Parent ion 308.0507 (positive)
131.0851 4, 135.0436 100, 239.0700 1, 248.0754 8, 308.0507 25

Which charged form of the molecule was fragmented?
[M+H]+
If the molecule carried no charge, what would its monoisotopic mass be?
307.0434
Formula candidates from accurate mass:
C15H14ClNO2S (+0.2 ppm), C13H8ClF2N5 (-0.7 ppm), C18H7F2NO2 (-3.5 ppm), C9H9N9S2 (+3.9 ppm); 34 CHNOPSFCl formulas within 5 ppm
Provide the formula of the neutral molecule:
C15H14ClNO2S
Assigned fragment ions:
135.0436 C8H7O2+
Diagnostic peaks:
135.0436 = methylenedioxybenzyl or methoxybenzoyl
Report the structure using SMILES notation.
O(C)c1ccc(C(=O)N2CCc3sc(Cl)cc3C2)cc1
MS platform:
Orbitrap ID-X
CE:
20% (normalized)
